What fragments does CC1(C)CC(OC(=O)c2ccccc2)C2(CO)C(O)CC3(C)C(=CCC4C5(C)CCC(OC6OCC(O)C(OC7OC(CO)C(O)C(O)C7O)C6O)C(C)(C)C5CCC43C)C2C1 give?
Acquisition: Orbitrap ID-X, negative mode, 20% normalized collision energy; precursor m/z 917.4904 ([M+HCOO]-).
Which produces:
101.024 57 C4H5O3-
121.029 35 C7H5O2-
161.045 100 C6H9O5-
